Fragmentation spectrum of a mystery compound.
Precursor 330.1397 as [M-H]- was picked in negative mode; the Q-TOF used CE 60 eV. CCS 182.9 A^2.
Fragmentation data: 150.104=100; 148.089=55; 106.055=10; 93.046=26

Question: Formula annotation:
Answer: C16H21N5OS
Question: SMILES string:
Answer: n1c(C2CCC2)csc1NC(=O)N1CCC(c2ncc[nH]2)CC1
